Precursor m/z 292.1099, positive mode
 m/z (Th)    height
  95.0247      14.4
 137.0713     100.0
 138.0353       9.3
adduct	[M+H]+
formula	C14H14FN3O3
rdbe	9
smiles	CC(C)n1ccc(C(=O)Nc2cc(C(=O)O)ccc2F)n1
instrument	Bruker timsTOF Pro 2
collision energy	20 eV
ccs	167.9
